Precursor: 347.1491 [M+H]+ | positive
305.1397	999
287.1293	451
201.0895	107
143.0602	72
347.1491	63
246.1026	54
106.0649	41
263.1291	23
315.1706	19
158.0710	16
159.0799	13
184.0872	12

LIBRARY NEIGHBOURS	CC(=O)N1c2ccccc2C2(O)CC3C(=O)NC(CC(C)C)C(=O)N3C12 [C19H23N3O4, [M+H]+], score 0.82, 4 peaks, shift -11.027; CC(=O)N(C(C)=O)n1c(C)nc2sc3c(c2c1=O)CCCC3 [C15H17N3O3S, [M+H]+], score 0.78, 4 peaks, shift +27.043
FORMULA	C20H18N4O2
FRAGMENTS	305.1397 C18H17N4O+, 287.1293 C18H15N4+, 246.1026 C16H12N3+, 201.0895 C11H11N3O+, 143.0602 C9H7N2+
SMILES	CC(=O)N1c2nc(-c3ccccc3)cn2N(C(C)=O)C1c1ccccc1
INSTRUMENT	Orbitrap ID-X
COLLISION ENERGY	NCE 15%
